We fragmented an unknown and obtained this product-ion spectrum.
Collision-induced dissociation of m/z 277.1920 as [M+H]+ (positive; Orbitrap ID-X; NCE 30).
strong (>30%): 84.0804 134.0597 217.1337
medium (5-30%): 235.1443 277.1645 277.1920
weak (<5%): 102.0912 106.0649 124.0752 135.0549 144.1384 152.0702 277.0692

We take [M+H]+, so the intact neutral weighs 277.1920 - 1.0073 = 276.1847 Da.
5 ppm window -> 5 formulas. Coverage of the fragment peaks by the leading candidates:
C13H25FN2O3 -0.7 ppm, 34%
C9H24N8S +0.9 ppm, 32%
C14H29O3P -2.6 ppm, 5%
C16H24N2O2 +3.4 ppm, 100%
The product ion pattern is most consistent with C16H24N2O2 (mass error +3.4 ppm, RDBE 6).
Candidate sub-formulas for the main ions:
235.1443 C13H19N2O2+, loss of propene (C3H6)
217.1337 C13H17N2O+, loss of C3H8O
152.0702 C8H10NO2+, loss of C8H15N
134.0597 C8H8NO+, loss of C8H17NO
106.0649 C7H8N+, loss of C9H17NO2
84.0804 C5H10N+, loss of C11H15NO2; tetrahydropyridinium (piperidine type)
Observed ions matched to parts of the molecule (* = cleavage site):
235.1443 *OC1CCN(C(=O)CCc2cccnc2)CC1
217.1337 *C1CCN(C(=O)CCc2cccnc2)CC1
134.0597 *C(=O)CCc1cccnc1
106.0649 *CCc1cccnc1
Everything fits CC(C)OC1CCN(C(=O)CCc2cccnc2)CC1, a C16H24N2O2 molecule.
